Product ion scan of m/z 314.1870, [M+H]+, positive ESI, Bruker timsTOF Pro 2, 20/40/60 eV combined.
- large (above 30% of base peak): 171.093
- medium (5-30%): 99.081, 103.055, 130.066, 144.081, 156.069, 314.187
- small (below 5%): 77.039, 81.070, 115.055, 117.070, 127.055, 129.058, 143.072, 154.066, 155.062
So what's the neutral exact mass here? 313.1790
Identify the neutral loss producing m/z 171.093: C7H13NO2
Based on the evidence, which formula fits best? C18H23N3O2
Groups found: amide, benzene ring, pyrazole
Assigned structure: CC(NC(=O)C1(C)CCOCC1)c1cccc(-n2cccn2)c1
